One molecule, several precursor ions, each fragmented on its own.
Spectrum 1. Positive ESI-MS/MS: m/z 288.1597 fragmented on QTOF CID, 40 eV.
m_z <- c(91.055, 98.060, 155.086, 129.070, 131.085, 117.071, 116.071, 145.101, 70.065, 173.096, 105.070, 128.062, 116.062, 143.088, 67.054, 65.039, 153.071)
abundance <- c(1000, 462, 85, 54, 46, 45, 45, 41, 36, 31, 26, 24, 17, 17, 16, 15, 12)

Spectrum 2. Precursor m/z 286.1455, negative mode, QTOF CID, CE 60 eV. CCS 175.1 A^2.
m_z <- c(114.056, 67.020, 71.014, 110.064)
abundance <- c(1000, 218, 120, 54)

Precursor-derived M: 287.1524 from 288.1597 as [M+H]+; 287.1528 from 286.1455 as [M-H]-.
{"formula": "C17H21NO3", "fragments": "from the [M+H]+ precursor, 155.086 C12H11+; 131.085 C10H11+; 129.070 C10H9+; 98.060 C5H8NO+; 91.055 C7H7+", "name": "(1s,3s)-3-[2-(3-phenylcyclobutyl)acetamido]cyclobutane-1-carboxylic acid", "smiles": "c1ccccc1C1CC(CC(=O)NC2CC(C(=O)O)C2)C1"}
